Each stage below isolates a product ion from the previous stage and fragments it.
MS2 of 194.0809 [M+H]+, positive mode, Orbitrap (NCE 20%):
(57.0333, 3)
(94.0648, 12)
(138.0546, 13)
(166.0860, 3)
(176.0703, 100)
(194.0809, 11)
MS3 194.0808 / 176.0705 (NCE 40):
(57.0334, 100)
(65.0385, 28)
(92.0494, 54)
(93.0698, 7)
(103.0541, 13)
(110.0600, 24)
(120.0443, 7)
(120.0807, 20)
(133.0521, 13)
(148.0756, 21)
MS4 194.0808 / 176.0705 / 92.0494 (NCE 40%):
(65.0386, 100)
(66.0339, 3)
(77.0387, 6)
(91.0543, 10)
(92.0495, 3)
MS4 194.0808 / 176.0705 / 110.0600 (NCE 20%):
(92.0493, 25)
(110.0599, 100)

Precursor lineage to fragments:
C10H12NO3+, minus H2O gives C10H10NO2+, minus C4H4O2 gives C6H6N+
C10H12NO3+, minus H2O gives C10H10NO2+, minus C4H2O gives C6H8NO+
Question: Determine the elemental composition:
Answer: C10H11NO3
Question: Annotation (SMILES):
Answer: CCC(=O)Nc1cccc(C(=O)O)c1
